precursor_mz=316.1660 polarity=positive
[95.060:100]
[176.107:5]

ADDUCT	[M+H]+
NEUTRAL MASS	315.1583
FORMULA	C17H21N3O3
SMILES	Cn1nccc1COCC(=O)N1CC(C)(C)Oc2ccccc21
INSTRUMENT	Bruker timsTOF Pro 2
COLLISION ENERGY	40 eV
CCS	178.0
